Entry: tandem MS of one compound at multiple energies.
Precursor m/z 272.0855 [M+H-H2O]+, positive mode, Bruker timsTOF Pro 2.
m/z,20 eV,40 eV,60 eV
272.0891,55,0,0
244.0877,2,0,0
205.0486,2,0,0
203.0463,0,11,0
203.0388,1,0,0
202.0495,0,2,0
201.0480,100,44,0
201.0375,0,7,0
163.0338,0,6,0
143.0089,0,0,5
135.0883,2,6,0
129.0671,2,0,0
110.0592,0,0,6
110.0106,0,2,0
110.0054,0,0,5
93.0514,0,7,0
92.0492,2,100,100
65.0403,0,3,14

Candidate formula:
C14H15N3O2S
Can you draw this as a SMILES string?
Cc1ccnc(NC(=O)C(C)NC(=O)c2cccs2)c1
What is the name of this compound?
N-(4-methylpyridin-2-yl)-2-[(thiophen-2-yl)formamido]propanamide
